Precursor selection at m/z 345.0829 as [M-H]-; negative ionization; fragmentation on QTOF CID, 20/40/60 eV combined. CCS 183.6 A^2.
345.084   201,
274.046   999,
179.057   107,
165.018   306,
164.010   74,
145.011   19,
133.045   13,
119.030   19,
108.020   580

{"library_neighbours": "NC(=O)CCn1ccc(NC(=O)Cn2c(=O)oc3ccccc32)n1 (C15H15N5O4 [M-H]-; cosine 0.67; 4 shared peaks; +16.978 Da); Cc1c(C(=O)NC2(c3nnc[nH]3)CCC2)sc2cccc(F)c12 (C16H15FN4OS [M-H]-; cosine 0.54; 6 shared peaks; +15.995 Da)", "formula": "C16H15FN4O2S", "fragments": "274.046 C13H9FN3OS-; 179.057 C7H7N4O2-; 165.018 C9H6FS-; 164.010 C9H5FS-; 108.020 C4H2N3O-", "groups": "amide, benzene ring, thiophene, pyrazole, aryl fluoride", "smiles": "c1(C)c(C(=O)Nc2ccn(CCC(N)=O)n2)sc2cc(F)ccc12", "name": "N-[1-(2-carbamoylethyl)-1H-pyrazol-3-yl]-6-fluoro-3-methyl-1-benzothiophene-2-carboxamide"}
